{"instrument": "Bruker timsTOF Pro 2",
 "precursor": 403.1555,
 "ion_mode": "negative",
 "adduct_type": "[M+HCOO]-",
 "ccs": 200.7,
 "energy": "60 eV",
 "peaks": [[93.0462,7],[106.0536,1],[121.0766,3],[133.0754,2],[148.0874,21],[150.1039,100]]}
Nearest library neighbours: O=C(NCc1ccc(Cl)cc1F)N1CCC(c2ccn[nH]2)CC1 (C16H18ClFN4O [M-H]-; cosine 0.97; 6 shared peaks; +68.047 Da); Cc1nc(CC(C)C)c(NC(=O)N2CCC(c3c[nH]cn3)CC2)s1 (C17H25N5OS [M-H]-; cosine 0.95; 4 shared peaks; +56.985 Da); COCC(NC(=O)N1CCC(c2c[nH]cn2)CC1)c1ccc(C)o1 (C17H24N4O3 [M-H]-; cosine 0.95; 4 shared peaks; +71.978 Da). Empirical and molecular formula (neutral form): C19H23ClN4O. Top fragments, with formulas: 150.1039 C8H12N3-, 148.0874 C8H10N3-, 93.0462 C5H5N2-. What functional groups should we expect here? urea; benzene ring; piperidine; pyrazole; aryl chloride. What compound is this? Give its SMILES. O=C(NC1CC(c2ccc(Cl)cc2)C1)N1CCC(c2ccn[nH]2)CC1. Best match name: 4-(1H-pyrazol-5-yl)-N-[(1r,3r)-3-(4-chlorophenyl)cyclobutyl]piperidine-1-carboxamide.
